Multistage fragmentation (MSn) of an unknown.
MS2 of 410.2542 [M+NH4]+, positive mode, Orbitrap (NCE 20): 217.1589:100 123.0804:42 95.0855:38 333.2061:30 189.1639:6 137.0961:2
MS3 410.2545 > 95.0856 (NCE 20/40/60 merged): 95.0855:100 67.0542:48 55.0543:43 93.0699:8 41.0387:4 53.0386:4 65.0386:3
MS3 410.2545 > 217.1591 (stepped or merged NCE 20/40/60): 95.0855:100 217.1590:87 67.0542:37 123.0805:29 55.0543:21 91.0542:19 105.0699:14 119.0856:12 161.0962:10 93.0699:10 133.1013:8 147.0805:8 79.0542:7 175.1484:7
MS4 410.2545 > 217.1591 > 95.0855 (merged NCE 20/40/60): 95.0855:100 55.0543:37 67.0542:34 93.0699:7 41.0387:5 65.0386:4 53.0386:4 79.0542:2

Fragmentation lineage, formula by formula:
C22H36NO6+ -(C15H25NO6)-> C7H11+
C22H36NO6+ -(C7H15NO5)-> C15H21O+ -(C8H10O)-> C7H11+
Give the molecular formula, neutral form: C22H32O6. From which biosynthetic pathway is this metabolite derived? Terpenoids / Sesquiterpenoids. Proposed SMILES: CC(=O)OC1(C)C(OC(=O)C2(C)OC2C)CCC2(C)CC(=O)C(=C(C)C)CC21.
